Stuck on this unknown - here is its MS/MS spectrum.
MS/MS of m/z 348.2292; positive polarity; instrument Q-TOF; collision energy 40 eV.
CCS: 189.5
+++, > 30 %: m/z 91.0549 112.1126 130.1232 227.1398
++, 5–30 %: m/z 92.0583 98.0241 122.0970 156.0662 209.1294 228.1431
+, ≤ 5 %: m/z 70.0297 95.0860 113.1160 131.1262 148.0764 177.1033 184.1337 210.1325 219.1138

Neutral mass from [M+H]+: 348.2292 - 1.0073 = 347.2219 Da.
Against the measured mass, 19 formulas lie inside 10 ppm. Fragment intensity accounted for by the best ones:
C17H34NO4P -1.8 ppm, 72%
C19H29N3O3 +3.0 ppm, 95%
C13H30N7O2P +5.9 ppm, 77%
C12H26FN9O2 +7.4 ppm, 77%
Fragments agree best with C19H29N3O3, which has 7 rings plus double bonds and a +3.0 ppm error.
Proposed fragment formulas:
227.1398 C11H19N2O3+, loss of C8H11N
209.1294 C11H17N2O2+, loss of C8H13NO
184.1337 C10H18NO2+, loss of C9H12N2O
156.0662 C7H10NO3+, loss of C12H20N2
130.1232 C7H16NO+, loss of C12H14N2O2
122.0970 C8H12N+, loss of C11H18N2O3
112.1126 C7H14N+, loss of C12H16N2O3
98.0241 C4H4NO2+, loss of C15H26N2O
91.0549 C7H7+, loss of C12H23N3O3; benzyl/tropylium
The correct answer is 1-benzyl-1-methyl-3-[3-oxo-3-(2,2,6-trimethylmorpholin-4-yl)propyl]urea, C19H29N3O3, SMILES c1(CN(C)C(=O)NCCC(=O)N2CC(C)OC(C)(C)C2)ccccc1.
